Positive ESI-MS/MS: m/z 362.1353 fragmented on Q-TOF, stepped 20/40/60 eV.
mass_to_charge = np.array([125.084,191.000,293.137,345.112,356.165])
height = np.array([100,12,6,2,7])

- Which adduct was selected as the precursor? [M+NH4]+
- How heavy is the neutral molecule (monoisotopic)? 344.1006
- Based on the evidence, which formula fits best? C15H18F2N2O3S
- Which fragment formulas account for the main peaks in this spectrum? 125.084 C7H11NO+
- Molecular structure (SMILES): C=CCN1CCC(N(C)S(=O)(=O)c2cc(F)c(C)cc2F)C1=O
